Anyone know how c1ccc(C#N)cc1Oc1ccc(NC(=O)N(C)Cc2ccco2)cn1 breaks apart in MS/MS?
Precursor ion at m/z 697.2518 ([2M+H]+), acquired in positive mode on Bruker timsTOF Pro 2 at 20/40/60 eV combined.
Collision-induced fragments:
m/z | 相対強度 | 帰属
81.0336 | 6 | C5H5O+
112.0760 | 5 | C6H10NO+
238.0624 | 85 | C13H8N3O2+
349.1296 | 100 | C19H17N4O3+
